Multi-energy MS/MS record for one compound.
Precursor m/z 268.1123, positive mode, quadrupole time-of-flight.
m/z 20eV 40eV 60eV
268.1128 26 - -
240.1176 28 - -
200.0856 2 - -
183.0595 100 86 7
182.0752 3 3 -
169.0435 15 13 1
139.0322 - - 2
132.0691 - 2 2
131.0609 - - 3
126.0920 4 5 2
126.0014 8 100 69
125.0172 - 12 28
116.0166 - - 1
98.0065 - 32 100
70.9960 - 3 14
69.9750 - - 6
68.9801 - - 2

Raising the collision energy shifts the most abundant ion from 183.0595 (C8H11N2OS+) to 98.0065 (C4H4NS+).
{"adduct": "[M+H]+", "fragments": "240.1176 C11H18N3OS+, 183.0595 C8H11N2OS+, 169.0435 C7H9N2OS+, 126.0014 C5H4NOS+, 125.0172 C5H5N2S+, 98.0065 C4H4NS+", "formula": "C12H17N3O2S", "smiles": "CCC1C(=O)N(C)CCN1C(=O)c1cc(C)sn1"}
